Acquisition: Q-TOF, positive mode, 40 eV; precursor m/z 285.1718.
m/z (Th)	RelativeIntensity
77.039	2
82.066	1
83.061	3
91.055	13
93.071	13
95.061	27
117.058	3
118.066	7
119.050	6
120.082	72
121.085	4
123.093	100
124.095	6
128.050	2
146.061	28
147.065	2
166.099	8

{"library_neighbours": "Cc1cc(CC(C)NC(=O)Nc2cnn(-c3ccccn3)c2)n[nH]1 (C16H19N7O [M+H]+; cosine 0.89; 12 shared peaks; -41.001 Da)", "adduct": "[M+H]+", "formula": "C16H20N4O", "precursor_ion": "C16H21N4O+", "smiles": "Cc1cc(CC(C)NC(=O)N2Cc3ccccc3C2)n[nH]1", "name": "N-[1-(5-methyl-1H-pyrazol-3-yl)propan-2-yl]-2,3-dihydro-1H-isoindole-2-carboxamide"}
